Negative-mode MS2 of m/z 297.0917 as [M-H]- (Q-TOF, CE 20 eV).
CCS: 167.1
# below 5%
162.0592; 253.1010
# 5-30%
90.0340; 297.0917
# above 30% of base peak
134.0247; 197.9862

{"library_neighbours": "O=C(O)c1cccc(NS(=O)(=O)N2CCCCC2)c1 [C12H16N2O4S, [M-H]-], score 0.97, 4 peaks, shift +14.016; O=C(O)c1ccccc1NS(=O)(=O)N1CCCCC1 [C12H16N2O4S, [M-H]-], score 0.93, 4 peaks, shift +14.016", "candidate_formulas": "C13H18N2O4S (+0.8 ppm), C8H13F3N6O3 (-3.8 ppm), C15H19ClO4 (+6.0 ppm), C11H17F3N2O2S (+9.0 ppm); 46 CHNOPSFCl formulas within 10 ppm", "formula": "C13H18N2O4S", "fragments": "197.9862 C7H4NO4S-, 134.0247 C7H4NO2-, 90.0340 C6H4N-", "smiles": "CC1CCCN(S(=O)(=O)Nc2cccc(C(=O)O)c2)C1", "name": "3-{[(3-methylpiperidin-1-yl)sulfonyl]amino}benzoic acid"}
